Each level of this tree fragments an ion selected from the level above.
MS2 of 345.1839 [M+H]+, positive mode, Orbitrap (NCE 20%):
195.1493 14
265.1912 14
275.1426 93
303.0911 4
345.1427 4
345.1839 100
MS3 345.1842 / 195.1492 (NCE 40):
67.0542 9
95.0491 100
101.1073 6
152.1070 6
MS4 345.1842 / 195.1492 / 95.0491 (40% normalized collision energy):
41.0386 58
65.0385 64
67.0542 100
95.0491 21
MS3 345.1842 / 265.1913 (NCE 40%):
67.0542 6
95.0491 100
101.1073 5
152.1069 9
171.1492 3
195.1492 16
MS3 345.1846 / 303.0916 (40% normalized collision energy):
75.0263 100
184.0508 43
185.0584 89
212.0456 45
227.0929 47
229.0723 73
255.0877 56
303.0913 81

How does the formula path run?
C16H29N2O4S+, minus C5H10O3S gives C11H19N2O+, minus C5H12N2 gives C6H7O+
C16H29N2O4S+, minus CH4O2S gives C15H25N2O2+
C16H29N2O4S+, minus H12NO gives C16H17NO3S+
1. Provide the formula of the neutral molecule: C16H28N2O4S
2. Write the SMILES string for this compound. CC(C)C(=O)N1CCCN(C(=O)C2(S(C)(=O)=O)CCCC2)CC1
